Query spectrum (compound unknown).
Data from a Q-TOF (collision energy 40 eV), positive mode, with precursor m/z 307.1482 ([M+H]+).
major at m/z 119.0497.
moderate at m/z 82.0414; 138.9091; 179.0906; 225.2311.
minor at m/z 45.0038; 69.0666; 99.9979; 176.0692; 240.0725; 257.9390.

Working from [M+H]+: M = 307.1482 - 1.0073 = 306.1409 Da.
formula_candidates=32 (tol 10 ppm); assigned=C16H22N2O2S; error=+2.4 ppm; rdbe=7
Breaking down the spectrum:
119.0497 C8H7O+, loss of C8H16N2OS
99.9979 C4H4OS+, loss of C12H19N2O
82.0414 C5H6O+, loss of C11H17N2OS
Which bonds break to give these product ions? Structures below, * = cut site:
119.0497 *C(=O)c1ccc(C)cc1
Confirmed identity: N-tert-butyl-3-(4-methylbenzoyl)-1,3-thiazolidine-4-carboxamide, C16H22N2O2S, Cc1ccc(C(=O)N2CSCC2C(=O)NC(C)(C)C)cc1
